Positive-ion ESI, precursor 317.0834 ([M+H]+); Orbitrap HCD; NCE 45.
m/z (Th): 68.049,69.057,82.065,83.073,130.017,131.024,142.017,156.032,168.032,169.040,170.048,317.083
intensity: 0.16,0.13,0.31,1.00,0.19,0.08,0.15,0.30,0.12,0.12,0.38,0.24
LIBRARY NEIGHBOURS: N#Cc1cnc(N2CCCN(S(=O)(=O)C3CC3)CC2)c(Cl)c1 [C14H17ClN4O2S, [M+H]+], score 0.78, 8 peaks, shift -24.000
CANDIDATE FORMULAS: C12H17ClN4O2S (+0.2 ppm), C14H14F2O6 (+0.9 ppm), C7H18Cl2N8S (+2.9 ppm), C9H15ClF2N4O4 (+3.6 ppm), C16H14FN2O2P (-5.0 ppm); 34 CHNOPSFCl formulas within 5 ppm
FORMULA: C12H17ClN4O2S
FRAGMENTS: 170.048 C7H9ClN3+, 83.073 C5H9N+, 82.065 C5H8N+
GROUPS: sulfonamide, pyrimidine, aryl chloride
SMILES: O=S(=O)(C1CC1)N1CCCN(c2ncc(Cl)cn2)CC1
